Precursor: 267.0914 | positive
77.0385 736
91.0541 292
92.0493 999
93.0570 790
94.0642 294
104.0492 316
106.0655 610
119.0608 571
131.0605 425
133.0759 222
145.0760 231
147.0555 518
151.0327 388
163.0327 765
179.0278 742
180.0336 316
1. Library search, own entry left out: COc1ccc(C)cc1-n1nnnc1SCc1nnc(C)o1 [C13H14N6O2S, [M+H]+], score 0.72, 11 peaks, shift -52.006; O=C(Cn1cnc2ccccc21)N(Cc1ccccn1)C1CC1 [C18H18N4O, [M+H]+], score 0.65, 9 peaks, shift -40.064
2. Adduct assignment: [M+H]+
3. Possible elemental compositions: C11H14N4O2S (+1.4 ppm), C9H16FN2O4P (+3.6 ppm), C6H9F3N8O (-3.8 ppm), C9H19N2O3PS (-4.8 ppm), C8H12F2N4O4 (+5.5 ppm); 24 CHNOPSFCl formulas within 10 ppm
4. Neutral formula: C11H14N4O2S
5. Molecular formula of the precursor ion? C11H15N4O2S+
6. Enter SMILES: COc1ccc(C)cc1-n1nnnc1SCCO
7. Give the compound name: 2-{[1-(2-methoxy-5-methylphenyl)-1H-1,2,3,4-tetrazol-5-yl]sulfanyl}ethan-1-ol
8. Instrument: Bruker timsTOF Pro 2
9. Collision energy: 60 eV
10. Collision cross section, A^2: 157.2
